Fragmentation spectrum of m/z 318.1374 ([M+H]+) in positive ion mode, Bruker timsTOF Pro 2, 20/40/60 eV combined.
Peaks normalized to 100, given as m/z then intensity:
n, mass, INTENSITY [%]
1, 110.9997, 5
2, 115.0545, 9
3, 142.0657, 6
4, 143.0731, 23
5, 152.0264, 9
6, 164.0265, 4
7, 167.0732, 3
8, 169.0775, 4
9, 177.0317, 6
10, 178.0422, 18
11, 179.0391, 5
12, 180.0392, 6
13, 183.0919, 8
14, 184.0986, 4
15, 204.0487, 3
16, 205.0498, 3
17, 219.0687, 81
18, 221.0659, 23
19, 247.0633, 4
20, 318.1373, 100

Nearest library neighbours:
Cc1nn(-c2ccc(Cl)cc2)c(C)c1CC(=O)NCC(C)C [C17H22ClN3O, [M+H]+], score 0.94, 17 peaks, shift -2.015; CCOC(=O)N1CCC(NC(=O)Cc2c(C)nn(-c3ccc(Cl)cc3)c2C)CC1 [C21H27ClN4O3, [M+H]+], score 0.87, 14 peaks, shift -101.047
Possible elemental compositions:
C9H22Cl2FN7 (+1.1 ppm), C14H21ClFN3O2 (-1.6 ppm), C17H20ClN3O (+2.0 ppm); 42 CHNOPSFCl formulas within 10 ppm
What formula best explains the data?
C17H20ClN3O
Precursor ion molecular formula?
C17H21ClN3O+
For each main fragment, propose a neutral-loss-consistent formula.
219.0687 C12H12ClN2+; 183.0919 C12H11N2+; 110.9997 C6H4Cl+
Predicted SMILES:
C=C(C)CNC(=O)Cc1c(C)nn(-c2ccc(Cl)cc2)c1C
